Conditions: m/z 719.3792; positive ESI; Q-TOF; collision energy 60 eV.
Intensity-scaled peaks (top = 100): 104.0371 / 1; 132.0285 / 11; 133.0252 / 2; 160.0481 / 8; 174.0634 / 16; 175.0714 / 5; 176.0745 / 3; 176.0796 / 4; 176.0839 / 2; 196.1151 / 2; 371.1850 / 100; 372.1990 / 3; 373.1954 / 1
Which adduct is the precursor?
[2M+Na]+
Mass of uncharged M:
348.1950
Which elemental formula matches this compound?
C21H24N4O
For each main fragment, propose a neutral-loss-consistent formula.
371.1850 C21H24N4NaO+, 176.0796 C7H11N3NaO+, 174.0634 C7H9N3NaO+, 160.0481 C6H7N3NaO+
Predicted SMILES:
c1(C(c2cc(C)cc(C)c2)N(CC)C(=O)c2cn(C)cn2)cccnc1
